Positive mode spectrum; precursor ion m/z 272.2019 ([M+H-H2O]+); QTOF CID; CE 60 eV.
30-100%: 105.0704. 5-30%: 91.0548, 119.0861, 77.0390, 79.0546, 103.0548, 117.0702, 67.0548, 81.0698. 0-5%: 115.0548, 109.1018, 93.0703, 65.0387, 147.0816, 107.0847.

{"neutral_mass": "289.2042", "precursor_ion": "C18H26NO+", "diagnostic_ions": "91.0548 = benzyl/tropylium; 77.0390 = phenyl", "formula": "C18H27NO2", "rdbe": "6", "smiles": "Cc1ccc(CCC(=O)NCC2(C)CCCCC2O)cc1"}
